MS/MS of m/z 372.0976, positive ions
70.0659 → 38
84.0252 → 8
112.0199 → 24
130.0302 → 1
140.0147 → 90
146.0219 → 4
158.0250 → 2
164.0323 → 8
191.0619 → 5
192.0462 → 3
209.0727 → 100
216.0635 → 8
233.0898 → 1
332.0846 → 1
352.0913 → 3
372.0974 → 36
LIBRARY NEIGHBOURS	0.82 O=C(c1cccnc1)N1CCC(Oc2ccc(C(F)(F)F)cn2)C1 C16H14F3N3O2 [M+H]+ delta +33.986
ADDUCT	[M+H]+
CANDIDATE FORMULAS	C16H13F4N3O3 (+2.7 ppm), C24H15ClFN (+7.1 ppm), C10H21N5O6S2 (-8.1 ppm), C15H21ClF3NO2S (-8.2 ppm); 127 CHNOPSFCl formulas within 10 ppm
FORMULA	C16H13F4N3O3
PRECURSOR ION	C16H14F4N3O3+
FRAGMENTS	216.0635 C10H9F3NO+; 191.0619 C10H8FN2O+; 164.0323 C6H5F3NO+; 140.0147 C6H3FNO2+; 70.0659 C4H8N+
DIAGNOSTIC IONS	70.0659 = pyrrolinium (proline/pyrrolidine immonium)
NAME	5-fluoro-3-(3-{[5-(trifluoromethyl)pyridin-2-yl]oxy}pyrrolidine-1-carbonyl)pyridin-2-ol
SMILES	O=C(c1cc(F)cnc1O)N1CCC(Oc2ccc(C(F)(F)F)cn2)C1
INSTRUMENT	Bruker timsTOF Pro 2
COLLISION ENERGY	stepped 20/40/60 eV
CCS	175.8
